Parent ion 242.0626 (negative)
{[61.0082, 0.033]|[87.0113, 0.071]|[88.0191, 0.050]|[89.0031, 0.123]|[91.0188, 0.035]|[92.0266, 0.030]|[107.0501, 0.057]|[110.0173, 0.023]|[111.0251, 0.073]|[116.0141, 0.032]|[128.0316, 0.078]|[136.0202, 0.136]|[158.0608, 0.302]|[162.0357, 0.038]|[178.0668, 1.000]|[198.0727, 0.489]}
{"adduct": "[M-H]-", "formula": "C11H11F2NO3", "neutral_losses": "CO2 (carbon dioxide) to 198.0727", "smiles": "CC(C)C(=O)Nc1cc(C(=O)O)c(F)cc1F", "name": "2,4-difluoro-5-(2-methylpropanamido)benzoic acid", "instrument": "Orbitrap ID-X, MSn scans merged into one pseudo-MS2", "collision_energy": "NCE 15/20/40/60 merged"}
